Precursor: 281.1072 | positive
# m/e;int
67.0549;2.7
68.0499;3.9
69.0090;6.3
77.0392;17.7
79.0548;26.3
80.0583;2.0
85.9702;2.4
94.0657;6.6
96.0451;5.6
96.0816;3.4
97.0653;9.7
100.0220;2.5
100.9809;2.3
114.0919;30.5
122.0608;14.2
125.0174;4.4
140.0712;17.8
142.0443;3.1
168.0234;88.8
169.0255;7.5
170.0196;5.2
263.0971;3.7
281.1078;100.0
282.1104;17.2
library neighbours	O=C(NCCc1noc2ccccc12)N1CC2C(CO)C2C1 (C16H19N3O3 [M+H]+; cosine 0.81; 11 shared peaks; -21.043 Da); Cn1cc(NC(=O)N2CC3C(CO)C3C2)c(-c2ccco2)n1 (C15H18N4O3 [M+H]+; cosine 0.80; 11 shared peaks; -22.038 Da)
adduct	[M+H]+
neutral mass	280.0994
formula	C12H16N4O2S
smiles	O=C(Nc1nnc(C2CC2)s1)N1CC2CC(O)C1C2
instrument	Bruker timsTOF Pro 2
collision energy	stepped 20/40/60 eV
ccs	166.6
